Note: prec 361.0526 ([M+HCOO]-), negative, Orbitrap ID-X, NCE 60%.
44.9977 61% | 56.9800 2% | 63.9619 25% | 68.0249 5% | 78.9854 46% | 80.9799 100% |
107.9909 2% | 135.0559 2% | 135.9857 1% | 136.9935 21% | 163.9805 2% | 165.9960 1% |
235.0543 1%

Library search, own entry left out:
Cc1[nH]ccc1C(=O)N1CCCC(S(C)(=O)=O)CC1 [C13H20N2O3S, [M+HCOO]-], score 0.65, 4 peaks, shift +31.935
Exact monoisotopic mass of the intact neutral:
316.0551
State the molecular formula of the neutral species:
C12H16N2O4S2
What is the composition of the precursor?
C13H17N2O6S2-
Functional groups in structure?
amide; sulfone; pyrrolidine; thiophene
Molecular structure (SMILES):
CS(=O)(=O)c1cc(C(=O)NCC(=O)N2CCCC2)cs1
